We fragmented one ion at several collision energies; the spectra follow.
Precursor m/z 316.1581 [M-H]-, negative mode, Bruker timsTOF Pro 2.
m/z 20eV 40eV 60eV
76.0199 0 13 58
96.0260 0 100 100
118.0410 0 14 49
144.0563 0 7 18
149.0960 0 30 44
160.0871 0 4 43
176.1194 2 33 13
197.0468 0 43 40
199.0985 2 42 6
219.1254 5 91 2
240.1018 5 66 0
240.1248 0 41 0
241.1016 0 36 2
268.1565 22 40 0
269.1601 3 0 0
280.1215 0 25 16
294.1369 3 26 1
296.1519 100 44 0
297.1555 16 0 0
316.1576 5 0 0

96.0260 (C5H3FN-) becomes the base peak at high energy, while 296.1519 (C16H18N5O-) holds that role at low energy.
For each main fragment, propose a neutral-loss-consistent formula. 296.1519 C16H18N5O-; 280.1215 C15H14N5O-; 268.1565 C15H18N5-; 240.1248 C13H14N5-; 240.1018 C13H12N4O-; 219.1254 C11H15N4O-; 176.1194 C10H14N3-; 160.0871 C9H10N3-. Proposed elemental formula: C16H20FN5O. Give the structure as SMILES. CC(C)c1nc(C2CCCCN2C(=O)c2ccncc2F)n[nH]1. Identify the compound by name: 3-fluoro-4-{2-[5-(propan-2-yl)-1H-1,2,4-triazol-3-yl]piperidine-1-carbonyl}pyridine.
